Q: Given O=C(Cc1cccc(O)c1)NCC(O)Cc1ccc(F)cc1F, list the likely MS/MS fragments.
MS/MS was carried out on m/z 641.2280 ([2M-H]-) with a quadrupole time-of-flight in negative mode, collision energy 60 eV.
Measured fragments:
• 192.0663 100 <C10H10NO3->
• 174.0558 4 <C10H8NO2->
• 166.0678 9 <C9H9FNO->
• 127.0402 5
• 127.0367 32 <C7H5F2->
• 107.0564 9
• 107.0505 73 <C7H7O->
• 84.0095 20 <C3H2NO2->
CCS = 236.7
